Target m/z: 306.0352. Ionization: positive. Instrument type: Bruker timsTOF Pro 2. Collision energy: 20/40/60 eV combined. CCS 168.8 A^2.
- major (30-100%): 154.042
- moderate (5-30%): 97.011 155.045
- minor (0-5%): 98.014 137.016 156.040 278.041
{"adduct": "[M+H-NH3]+", "formula": "C15H15ClN2O2S", "fragments": "154.042 C8H9ClN+; 97.011 C5H5S+", "rdbe": "9", "smiles": "CC(NC(=O)Cc1cccs1)(C(N)=O)c1cccc(Cl)c1"}
